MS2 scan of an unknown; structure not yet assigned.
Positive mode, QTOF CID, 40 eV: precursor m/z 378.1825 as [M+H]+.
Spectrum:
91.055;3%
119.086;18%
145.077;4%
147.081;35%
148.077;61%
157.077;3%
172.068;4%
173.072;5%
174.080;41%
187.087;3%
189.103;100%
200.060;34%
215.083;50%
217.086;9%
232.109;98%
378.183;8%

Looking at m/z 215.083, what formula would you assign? C12H11N2O2+. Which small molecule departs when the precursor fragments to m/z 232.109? C10H10O. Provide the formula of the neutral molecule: C22H23N3O3. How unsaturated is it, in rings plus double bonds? 13. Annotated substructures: amide, methoxy, benzene ring, pyrazole. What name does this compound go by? 1-(2-methoxyphenyl)-5-methyl-N-[(4S)-8-methyl-3,4-dihydro-2H-1-benzopyran-4-yl]-1H-pyrazole-4-carboxamide. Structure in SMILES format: COc1ccccc1-n1ncc(C(=O)NC2CCOc3c(C)cccc32)c1C.
